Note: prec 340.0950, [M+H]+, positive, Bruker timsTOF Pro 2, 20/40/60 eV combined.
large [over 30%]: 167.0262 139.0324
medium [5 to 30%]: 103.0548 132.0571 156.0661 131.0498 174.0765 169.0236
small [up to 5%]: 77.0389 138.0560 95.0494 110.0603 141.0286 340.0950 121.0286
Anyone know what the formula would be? C16H18ClNO5. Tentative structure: O=C(NC1CCOc2c(Cl)cccc21)C1=CC(O)C(O)C(O)C1. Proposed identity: (3R,4S,5R)-N-(8-chloro-3,4-dihydro-2H-1-benzopyran-4-yl)-3,4,5-trihydroxycyclohex-1-ene-1-carboxamide.
